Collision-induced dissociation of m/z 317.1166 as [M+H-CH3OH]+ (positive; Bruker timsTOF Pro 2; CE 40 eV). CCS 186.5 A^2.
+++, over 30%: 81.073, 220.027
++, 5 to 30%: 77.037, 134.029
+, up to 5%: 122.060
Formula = C17H21ClN4O2
Smiles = COC(C)(CNC(=O)Nc1ccn(-c2ccc(Cl)cc2)n1)C1CC1
